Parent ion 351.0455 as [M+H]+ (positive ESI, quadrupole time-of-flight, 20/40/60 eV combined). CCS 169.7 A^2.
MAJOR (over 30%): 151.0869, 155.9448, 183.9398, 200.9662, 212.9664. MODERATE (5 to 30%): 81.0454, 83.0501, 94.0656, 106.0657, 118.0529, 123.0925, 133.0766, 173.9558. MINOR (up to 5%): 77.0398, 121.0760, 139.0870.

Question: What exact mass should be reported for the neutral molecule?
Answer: 350.0378
Question: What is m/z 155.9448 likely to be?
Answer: C5H3BrN+
Question: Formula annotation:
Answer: C14H15BrN4O2
Question: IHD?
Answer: 9
Question: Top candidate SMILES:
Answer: O=C(NCC1CCOC1c1cn[nH]c1)c1ncccc1Br
